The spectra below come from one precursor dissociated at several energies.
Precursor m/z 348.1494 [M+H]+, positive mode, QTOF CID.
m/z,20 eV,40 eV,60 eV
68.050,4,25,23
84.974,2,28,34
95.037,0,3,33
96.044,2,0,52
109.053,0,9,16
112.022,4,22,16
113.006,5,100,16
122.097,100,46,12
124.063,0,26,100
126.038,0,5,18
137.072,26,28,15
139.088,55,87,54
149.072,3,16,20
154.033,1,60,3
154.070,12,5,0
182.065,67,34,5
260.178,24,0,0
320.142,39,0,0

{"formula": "C16H21N5O2S", "smiles": "CCc1nnsc1C(=O)N1CCC(Oc2cccnc2N(C)C)C1"}
